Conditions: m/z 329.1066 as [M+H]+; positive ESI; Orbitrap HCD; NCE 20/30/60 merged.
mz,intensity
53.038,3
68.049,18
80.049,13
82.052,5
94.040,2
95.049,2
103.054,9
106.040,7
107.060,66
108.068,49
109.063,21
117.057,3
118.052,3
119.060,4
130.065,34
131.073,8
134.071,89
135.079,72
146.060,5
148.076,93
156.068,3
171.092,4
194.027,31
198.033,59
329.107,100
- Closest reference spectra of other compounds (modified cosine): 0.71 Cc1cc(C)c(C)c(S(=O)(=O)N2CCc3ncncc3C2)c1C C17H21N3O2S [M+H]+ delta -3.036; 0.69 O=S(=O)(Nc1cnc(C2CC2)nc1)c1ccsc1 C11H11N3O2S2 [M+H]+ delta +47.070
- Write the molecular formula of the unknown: C16H16N4O2S
- Parent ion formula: C16H17N4O2S+
- Suggested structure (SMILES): Cn1ccc2cccc(S(=O)(=O)Nc3cnc(C4CC4)nc3)c21
